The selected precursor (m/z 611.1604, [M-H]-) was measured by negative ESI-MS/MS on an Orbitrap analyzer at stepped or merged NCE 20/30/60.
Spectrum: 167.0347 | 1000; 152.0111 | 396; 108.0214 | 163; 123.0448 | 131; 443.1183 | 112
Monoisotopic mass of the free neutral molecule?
612.1690
Precursor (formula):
C27H31O16-
Main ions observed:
443.1183 C19H23O12-; 167.0347 C8H7O4-; 152.0111 C7H4O4-; 123.0448 C7H7O2-; 108.0214 C6H4O2-
m/z 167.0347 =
C8H7O4-
Which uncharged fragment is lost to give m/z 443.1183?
C8H8O4
Identify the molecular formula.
C27H32O16
How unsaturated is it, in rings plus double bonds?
12
Class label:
Tannins / Hydrolyzable tannins
Groups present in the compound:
carboxylic acid; ester; phenol; alcohol; methoxy; glycoside; benzene ring
Putative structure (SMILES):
COc1cc(C(=O)OCC2(O)COC(OC3C(Oc4ccc(C(=O)O)cc4OC)OC(CO)C(O)C3O)C2O)ccc1O
